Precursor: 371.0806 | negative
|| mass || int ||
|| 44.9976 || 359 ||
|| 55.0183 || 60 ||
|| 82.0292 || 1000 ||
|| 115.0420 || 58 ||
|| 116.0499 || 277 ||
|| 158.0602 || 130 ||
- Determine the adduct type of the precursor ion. [M+HCOO]-
- what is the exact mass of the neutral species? 326.0822
- Candidate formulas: C18H15ClN2O2 (+0.6 ppm), C14H13F3N4S (+3.4 ppm), C13H15ClF4N2O (+4.6 ppm); 37 CHNOPSFCl formulas within 5 ppm
- Elemental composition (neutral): C18H15ClN2O2
- Annotated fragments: 116.0499 C8H6N-; 82.0292 C4H4NO-
- Translate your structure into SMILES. Cc1onc(-c2ccccc2)c1C(=O)NCc1ccc(Cl)cc1
- Instrument: Orbitrap ID-X
- Energy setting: NCE 60
